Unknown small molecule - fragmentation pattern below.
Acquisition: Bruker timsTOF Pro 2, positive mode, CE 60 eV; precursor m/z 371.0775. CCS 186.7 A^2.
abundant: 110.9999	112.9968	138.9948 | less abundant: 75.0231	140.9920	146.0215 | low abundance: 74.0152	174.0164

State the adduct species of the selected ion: [M+H]+. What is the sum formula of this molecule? C17H14ClF3N2O2. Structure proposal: O=C(CCCNC(=O)c1ccc(Cl)cc1)Nc1ccc(F)c(F)c1F.
